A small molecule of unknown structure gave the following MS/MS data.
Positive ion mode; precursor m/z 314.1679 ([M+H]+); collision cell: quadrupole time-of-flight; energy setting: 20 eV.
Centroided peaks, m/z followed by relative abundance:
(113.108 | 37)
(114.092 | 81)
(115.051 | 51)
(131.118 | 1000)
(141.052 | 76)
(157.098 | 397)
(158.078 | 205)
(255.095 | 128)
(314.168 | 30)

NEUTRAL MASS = 313.1602
PRECURSOR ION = C15H22F2N3O2+
FORMULA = C15H21F2N3O2
RDBE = 6
SMILES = CC(C)NC(=O)CCNC(=O)NCCc1ccc(F)cc1F
